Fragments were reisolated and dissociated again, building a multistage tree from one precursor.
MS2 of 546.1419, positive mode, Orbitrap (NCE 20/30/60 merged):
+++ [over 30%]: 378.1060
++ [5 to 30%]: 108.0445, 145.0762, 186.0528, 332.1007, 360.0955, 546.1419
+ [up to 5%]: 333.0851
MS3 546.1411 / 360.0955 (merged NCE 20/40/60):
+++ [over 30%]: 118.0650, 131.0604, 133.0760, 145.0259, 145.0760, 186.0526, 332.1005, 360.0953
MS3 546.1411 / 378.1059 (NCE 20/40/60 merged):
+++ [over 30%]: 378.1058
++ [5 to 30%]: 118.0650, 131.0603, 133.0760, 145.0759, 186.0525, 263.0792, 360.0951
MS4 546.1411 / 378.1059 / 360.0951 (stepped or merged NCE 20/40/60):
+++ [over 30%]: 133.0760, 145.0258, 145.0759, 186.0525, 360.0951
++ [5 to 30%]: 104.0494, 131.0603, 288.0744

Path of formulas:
C25H23F3N5O4S+, minus C7H10N2O2S gives C18H13F3N3O2+
ADDUCT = [M+H]+
FORMULA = C25H22F3N5O4S
CLASS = Organoheterocyclic compounds > Pyridines and derivatives > Pyrazolylpyridines
SMILES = Cc1c(-c2ccnn2C)cc(C(=O)NCc2ccc(S(C)(=O)=O)cn2)c(=O)n1-c1cccc(C(F)(F)F)c1
